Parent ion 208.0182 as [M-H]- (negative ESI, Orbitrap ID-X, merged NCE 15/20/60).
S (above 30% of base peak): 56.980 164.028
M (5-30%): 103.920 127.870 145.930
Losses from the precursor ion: CO2 (carbon dioxide) to 164.028
Formula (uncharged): C8H7N3O2S
Detected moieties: carboxylic acid; pyrazole; thiazole
Which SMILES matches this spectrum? Cn1cc(-c2ncc(C(=O)O)s2)cn1
